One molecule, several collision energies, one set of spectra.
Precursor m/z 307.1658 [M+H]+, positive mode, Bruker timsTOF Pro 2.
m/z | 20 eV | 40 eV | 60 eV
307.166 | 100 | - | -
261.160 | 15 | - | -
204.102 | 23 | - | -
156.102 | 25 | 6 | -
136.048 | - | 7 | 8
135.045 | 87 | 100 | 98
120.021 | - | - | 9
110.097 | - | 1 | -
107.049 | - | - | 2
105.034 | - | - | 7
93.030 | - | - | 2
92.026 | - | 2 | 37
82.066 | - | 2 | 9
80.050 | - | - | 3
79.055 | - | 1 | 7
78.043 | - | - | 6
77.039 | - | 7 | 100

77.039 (C6H5+) becomes the base peak at high energy, while 307.166 (C16H23N2O4+) holds that role at low energy.
{"fragments": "261.160 C15H21N2O2+, 204.102 C12H14NO2+, 156.102 C8H14NO2+, 135.045 C8H7O2+, 92.026 C6H4O+, 77.039 C6H5+", "formula": "C16H22N2O4", "smiles": "CCN(CC(=O)O)C1CC(NC(=O)c2ccccc2OC)C1", "name": "2-{ethyl[3-(2-methoxybenzamido)cyclobutyl]amino}acetic acid"}
